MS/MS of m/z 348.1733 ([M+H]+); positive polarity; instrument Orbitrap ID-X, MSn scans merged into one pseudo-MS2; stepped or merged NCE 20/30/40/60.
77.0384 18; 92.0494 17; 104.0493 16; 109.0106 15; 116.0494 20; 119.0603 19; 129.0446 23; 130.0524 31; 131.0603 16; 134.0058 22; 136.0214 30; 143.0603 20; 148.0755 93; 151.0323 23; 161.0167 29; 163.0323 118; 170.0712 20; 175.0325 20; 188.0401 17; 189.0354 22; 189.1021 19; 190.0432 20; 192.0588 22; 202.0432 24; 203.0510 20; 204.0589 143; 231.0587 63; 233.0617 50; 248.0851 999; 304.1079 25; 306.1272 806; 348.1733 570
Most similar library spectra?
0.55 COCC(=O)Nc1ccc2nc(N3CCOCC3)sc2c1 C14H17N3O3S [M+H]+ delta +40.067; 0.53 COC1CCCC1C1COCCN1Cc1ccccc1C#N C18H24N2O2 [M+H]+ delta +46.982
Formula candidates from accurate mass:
C16H27FNO4P (-0.4 ppm), C18H25N3O2S (-2.1 ppm), C9H27FN7O2PS (-2.4 ppm), C10H24ClF2N7O2 (+3.5 ppm); 28 CHNOPSFCl formulas within 5 ppm
What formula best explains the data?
C18H25N3O2S
Which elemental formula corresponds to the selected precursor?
C18H26N3O2S+
Neutral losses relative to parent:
C3H6 (propene) to 306.1272
Unsaturation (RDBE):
8
SMILES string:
CC(C)Sc1nc(N2CCOCC2)c2c(c1C#N)CC(C)(C)OC2
